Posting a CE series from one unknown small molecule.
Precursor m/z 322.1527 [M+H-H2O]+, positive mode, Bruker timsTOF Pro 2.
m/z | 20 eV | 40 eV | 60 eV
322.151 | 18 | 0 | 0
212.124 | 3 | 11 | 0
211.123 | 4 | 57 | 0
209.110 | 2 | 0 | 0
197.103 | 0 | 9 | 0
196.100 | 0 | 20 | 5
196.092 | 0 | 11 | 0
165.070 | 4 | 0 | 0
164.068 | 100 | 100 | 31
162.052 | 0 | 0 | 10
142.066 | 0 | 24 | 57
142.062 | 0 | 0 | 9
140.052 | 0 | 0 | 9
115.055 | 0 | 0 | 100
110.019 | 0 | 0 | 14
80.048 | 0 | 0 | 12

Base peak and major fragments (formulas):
211.123 C14H15N2+; 196.100 C13H12N2+; 164.068 C7H9F3N+; 142.066 C10H8N+; 110.019 C3H3F3N+; 80.048 C5H6N+
Q: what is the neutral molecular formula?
C17H20F3N3O
2D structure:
OCc1cc2ccccc2nc1NCC1CCN(CC(F)(F)F)C1
